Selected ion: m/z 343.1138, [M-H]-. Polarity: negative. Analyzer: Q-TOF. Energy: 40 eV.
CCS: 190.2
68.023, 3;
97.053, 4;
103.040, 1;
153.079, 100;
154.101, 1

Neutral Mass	344.1209
Candidate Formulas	C13H15F3N6O2 (+0.6 ppm), C15H21FN2O4S (+1.4 ppm), C10H25ClN6OS2 (-2.6 ppm), C13H21ClN6OS (+7.2 ppm); 80 CHNOPSFCl formulas within 10 ppm
Formula	C13H15F3N6O2
Fragments	153.079 C6H9N4O-, 97.053 C3H5N4-
Name	2-[5-methyl-3-(trifluoromethyl)-1H-pyrazol-1-yl]-N-[(2R,3S)-2-(1H-1,2,4-triazol-5-yl)oxolan-3-yl]acetamide
Smiles	Cc1cc(C(F)(F)F)nn1CC(=O)NC1CCOC1c1ncn[nH]1
